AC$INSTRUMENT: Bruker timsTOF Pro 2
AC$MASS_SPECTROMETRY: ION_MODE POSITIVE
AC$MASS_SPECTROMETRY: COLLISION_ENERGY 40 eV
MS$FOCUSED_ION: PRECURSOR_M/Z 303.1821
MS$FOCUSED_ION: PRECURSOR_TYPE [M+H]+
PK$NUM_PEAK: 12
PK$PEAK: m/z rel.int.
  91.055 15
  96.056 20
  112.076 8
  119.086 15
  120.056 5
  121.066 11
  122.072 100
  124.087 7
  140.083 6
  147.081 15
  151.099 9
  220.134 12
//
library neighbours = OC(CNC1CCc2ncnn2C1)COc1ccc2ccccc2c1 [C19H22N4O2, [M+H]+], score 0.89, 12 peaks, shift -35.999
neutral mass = 302.1743
candidate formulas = C9H22N10S (-0.5 ppm), C8H24ClFN8O (+0.9 ppm), C11H25F3N4S (-1.3 ppm), C16H22N4O2 (+1.8 ppm), C10H24F2N4O4 (-5.8 ppm); 16 CHNOPSFCl formulas within 10 ppm
formula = C16H22N4O2
rdbe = 8
groups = alcohol; secondary amine; benzene ring
smiles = Cc1cccc(OCC(O)CNC2CCc3ncnn3C2)c1
